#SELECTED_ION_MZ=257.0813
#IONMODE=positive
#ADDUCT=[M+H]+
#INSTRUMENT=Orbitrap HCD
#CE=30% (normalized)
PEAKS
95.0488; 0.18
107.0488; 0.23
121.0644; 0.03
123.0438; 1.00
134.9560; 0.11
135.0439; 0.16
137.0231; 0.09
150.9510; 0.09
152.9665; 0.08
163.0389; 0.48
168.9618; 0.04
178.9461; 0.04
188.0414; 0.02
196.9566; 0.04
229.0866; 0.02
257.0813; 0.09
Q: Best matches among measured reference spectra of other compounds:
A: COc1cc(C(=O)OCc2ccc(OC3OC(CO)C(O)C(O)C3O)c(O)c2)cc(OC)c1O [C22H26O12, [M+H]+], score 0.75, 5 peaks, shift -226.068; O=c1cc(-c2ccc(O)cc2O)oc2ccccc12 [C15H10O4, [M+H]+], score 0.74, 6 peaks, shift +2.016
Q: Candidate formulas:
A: C6H14FN4O4P (+1.4 ppm), C10H15F3O2S (-1.8 ppm), C15H12O4 (+1.8 ppm); 12 CHNOPSFCl formulas within 5 ppm
Q: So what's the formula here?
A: C15H12O4
Q: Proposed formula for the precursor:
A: C15H13O4+
Q: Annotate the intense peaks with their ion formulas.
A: 163.0389 C9H7O3+; 137.0231 C7H5O3+; 135.0439 C8H7O2+; 123.0438 C7H7O2+; 107.0488 C7H7O+; 95.0488 C6H7O+
Q: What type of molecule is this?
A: Phenylpropanoids and polyketides > Isoflavonoids > Isoflavans
Q: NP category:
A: Shikimates and Phenylpropanoids > Isoflavonoids > Isoflavanones
Q: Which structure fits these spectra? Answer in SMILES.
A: O=C1c2ccc(O)cc2OCC1c1ccc(O)cc1
Q: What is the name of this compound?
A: s-dihydrodaidzein
